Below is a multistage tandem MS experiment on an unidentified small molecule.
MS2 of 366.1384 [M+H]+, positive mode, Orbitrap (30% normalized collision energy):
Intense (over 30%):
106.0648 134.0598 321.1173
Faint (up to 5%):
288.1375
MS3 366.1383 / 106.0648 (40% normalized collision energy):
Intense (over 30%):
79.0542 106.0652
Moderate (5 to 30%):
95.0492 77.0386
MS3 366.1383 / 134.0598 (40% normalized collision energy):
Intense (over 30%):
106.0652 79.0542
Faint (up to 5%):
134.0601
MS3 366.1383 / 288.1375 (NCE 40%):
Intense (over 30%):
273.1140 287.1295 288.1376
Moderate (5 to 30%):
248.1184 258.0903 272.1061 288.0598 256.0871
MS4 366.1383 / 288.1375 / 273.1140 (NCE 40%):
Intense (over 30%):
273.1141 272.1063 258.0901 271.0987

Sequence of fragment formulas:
C19H20N5OS+, minus C12H12N4OS gives C7H8N+
C19H20N5OS+, minus C11H12N4S gives C8H8NO+
Write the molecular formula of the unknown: C19H19N5OS. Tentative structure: CCc1c(C#N)c(SC(C(N)=O)c2ccccc2)nc(N(C)C)c1C#N.
